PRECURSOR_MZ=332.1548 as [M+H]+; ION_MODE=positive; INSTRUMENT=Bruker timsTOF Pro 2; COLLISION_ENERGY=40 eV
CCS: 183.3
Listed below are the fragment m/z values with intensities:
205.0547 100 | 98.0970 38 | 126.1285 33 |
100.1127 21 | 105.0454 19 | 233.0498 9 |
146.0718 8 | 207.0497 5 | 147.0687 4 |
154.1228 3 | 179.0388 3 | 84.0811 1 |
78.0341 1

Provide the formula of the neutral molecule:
C16H21N5OS
Best-matching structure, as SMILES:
CC1CCN(C(=O)C(C)Sc2n[nH]c(-c3ccccn3)n2)CC1
